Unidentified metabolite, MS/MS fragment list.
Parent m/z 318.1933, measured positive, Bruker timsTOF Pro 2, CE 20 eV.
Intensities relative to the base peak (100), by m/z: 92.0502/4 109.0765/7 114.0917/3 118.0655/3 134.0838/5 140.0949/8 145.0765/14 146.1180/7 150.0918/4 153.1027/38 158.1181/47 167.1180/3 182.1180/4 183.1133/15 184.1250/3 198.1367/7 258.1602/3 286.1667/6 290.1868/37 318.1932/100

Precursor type [M+H]+; M(neutral) = 318.1933 - 1.0073 = 317.1860 Da.
Tolerance 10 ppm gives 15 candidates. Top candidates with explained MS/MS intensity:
C13H24FN5O3 -0.9 ppm, 69%
C14H28N3O3P -2.5 ppm, 71%
C16H23N5O2 +2.7 ppm, 98%
C15H28ClN3O2 -3.1 ppm, 64%
C13H27N5O2S -8.0 ppm, 68%
Assigned: C16H23N5O2; ppm error +2.7; rings + double bonds 8.
Proposed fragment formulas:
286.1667 C15H20N5O+, loss of methanol (CH4O)
158.1181 C8H16NO2+, loss of C8H8N4
146.1180 C7H16NO2+, loss of C9H8N4
114.0917 C6H12NO+, loss of C10H12N4O
92.0502 C6H6N+, loss of C10H18N4O2
Substructure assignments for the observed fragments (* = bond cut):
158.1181 *CN1CC(OC)CC1COC
146.1180 *N1CC(OC)CC1COC
92.0502 *Cc1cccnc1
The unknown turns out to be 3-[(4-{[(2S,4R)-4-methoxy-2-(methoxymethyl)pyrrolidin-1-yl]methyl}-1H-1,2,3-triazol-1-yl)methyl]pyridine; its formula is C16H23N5O2 and its SMILES is COCC1CC(OC)CN1Cc1cn(Cc2cccnc2)nn1.
